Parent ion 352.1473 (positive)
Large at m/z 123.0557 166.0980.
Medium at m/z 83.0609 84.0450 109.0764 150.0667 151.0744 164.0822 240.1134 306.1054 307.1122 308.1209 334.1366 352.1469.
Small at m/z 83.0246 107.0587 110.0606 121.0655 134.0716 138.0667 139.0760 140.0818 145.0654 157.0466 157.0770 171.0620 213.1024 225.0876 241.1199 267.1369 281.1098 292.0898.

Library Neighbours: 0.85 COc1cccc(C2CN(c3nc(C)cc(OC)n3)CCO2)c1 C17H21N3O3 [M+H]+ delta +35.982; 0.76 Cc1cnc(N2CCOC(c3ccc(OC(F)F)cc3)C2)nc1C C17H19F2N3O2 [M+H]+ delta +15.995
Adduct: [M+H]+
Neutral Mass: 351.1394
Candidate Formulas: C10H25ClF2N5O2P (-0.6 ppm), C17H19F2N3O3 (+1.6 ppm), C9H23F2N5O5S (+3.5 ppm), C10H22N7O5P (-5.6 ppm), C18H26NO2PS (-6.2 ppm); 66 CHNOPSFCl formulas within 10 ppm
Formula: C17H19F2N3O3
Precursor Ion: C17H20F2N3O3+
Groups: methoxy; benzene ring; morpholine; pyrimidine
Smiles: COc1cc(C)nc(N2CCOC(c3ccc(OC(F)F)cc3)C2)n1
Name: 2-[4-(difluoromethoxy)phenyl]-4-(4-methoxy-6-methylpyrimidin-2-yl)morpholine
Instrument: Bruker timsTOF Pro 2
Collision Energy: 40 eV
Ccs: 181.1
